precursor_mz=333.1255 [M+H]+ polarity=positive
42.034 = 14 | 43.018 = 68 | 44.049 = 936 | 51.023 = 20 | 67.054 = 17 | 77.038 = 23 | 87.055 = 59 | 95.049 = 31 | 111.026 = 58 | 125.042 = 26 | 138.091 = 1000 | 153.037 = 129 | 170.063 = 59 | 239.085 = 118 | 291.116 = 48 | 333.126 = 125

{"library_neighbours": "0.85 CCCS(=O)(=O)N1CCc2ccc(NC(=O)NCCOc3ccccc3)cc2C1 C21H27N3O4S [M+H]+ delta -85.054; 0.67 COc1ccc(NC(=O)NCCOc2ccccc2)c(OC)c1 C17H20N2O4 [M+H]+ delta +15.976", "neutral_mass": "332.1195", "formula": "C17H20N2O3S", "fragments": "239.085 C11H15N2O2S+, 153.037 C8H9OS+, 138.091 C8H12NO+, 44.049 C2H6N+, 43.018 C2H3O+", "diagnostic_ions": "77.038 = phenyl", "rdbe": "9", "smiles": "c1ccc(OCCNC(=O)NCCc2ccc(C(C)=O)s2)cc1", "instrument": "Orbitrap ID-X, MSn scans merged into one pseudo-MS2", "collision_energy": "merged NCE 15/20/40/60"}
